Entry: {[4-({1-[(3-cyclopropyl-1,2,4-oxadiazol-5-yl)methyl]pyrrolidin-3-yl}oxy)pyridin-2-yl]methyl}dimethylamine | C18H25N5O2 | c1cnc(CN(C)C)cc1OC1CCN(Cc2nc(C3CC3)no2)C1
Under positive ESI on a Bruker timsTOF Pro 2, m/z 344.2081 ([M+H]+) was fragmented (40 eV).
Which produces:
[192.114] 21, [164.119] 29, [153.103] 69, [151.087] 4, [136.088] 4, [135.092] 13, [125.071] 66, [108.045] 3, [97.076] 32, [96.045] 9, [95.061] 36, [84.080] 3, [82.065] 100, [80.050] 4, [70.065] 8, [68.050] 3
CCS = 181.5
